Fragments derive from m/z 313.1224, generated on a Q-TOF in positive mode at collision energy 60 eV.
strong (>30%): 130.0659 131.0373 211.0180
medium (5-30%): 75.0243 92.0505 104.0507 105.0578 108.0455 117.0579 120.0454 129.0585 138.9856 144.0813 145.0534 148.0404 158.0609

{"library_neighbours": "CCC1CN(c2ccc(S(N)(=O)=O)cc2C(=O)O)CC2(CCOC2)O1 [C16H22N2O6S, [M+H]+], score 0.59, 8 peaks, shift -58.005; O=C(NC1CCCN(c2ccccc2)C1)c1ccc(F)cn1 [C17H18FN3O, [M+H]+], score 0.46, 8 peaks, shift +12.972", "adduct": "[M+H]+", "neutral_mass": "312.1144", "candidate_formulas": "C7H17F5N6S (-1.4 ppm), C14H20N2O4S (+2.4 ppm), C11H19ClF2N4O2 (-4.3 ppm); 49 CHNOPSFCl formulas within 10 ppm", "formula": "C14H20N2O4S", "precursor_ion": "C14H21N2O4S+", "smiles": "NS(=O)(=O)c1ccc(N2CCCCCCC2)c(C(=O)O)c1"}
